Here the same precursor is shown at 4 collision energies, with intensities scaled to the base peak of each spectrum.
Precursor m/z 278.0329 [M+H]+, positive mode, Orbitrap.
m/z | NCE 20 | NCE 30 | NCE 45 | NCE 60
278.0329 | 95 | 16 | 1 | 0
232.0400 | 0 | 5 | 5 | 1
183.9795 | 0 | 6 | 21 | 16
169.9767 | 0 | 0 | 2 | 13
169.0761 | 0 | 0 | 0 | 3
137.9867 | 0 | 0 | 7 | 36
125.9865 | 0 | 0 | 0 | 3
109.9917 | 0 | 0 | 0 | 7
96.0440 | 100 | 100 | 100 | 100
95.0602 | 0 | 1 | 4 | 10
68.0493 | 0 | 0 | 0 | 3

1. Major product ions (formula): 183.9795 C7H3ClNO3+; 137.9867 C7H3ClO+; 96.0440 C5H6NO+; 95.0602 C5H7N2+
2. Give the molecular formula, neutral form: C12H8ClN3O3
3. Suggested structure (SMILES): O=C(Nc1ccncc1)c1cc([N+](=O)[O-])ccc1Cl
